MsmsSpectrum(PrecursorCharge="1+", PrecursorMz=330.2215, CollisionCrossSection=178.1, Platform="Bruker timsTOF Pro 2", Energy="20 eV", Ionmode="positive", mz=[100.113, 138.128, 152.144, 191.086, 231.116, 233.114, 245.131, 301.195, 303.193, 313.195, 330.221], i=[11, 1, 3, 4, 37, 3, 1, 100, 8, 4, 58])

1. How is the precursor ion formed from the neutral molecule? [M+H]+
2. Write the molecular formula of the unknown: C16H31N3O2S
3. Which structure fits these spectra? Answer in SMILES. CC1CCN(S(=O)(=O)N2CCC(C3NCC3(C)C)CC2)CC1
4. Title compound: 4-(3,3-dimethylazetidin-2-yl)-1-[(4-methylpiperidin-1-yl)sulfonyl]piperidine
